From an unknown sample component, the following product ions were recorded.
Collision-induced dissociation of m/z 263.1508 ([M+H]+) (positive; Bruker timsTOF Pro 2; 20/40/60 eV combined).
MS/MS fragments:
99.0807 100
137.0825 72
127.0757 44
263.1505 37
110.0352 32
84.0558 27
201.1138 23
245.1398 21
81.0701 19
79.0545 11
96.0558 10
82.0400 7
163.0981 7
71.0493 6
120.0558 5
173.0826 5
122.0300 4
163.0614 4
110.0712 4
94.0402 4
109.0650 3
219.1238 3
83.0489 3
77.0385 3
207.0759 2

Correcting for [M+H]+, the parent compound comes out at 263.1508 - 1.0073 = 262.1435 Da.
10 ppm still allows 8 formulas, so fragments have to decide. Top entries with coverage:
C13H18N4O2 +2.1 ppm, 98%
C11H23N2O3P -4.2 ppm, 98%
C12H23ClN2O2 -4.9 ppm, 94%
C12H22O6 +7.2 ppm, 85%
Tie-break: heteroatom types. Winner C13H18N4O2 (+2.1 ppm, RDBE 7); runner-up C11H23N2O3P needs more element kinds.
Going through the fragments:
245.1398 C13H17N4O+, loss of water (H2O)
201.1138 C11H13N4+, loss of C2H6O2
137.0825 C6H9N4+, loss of C7H10O2
127.0757 C7H11O2+, loss of C6H8N4
110.0352 C4H4N3O+, loss of C9H15NO
99.0807 C6H11O+, loss of C7H8N4O
84.0558 C3H6N3+, loss of C10H13NO2
81.0701 C6H9+, loss of C7H10N4O2
79.0545 C6H7+, loss of C7H12N4O2
Formula C13H18N4O2 - structure CC1OCCCC1C(=O)Nc1ccn(CCC#N)n1.
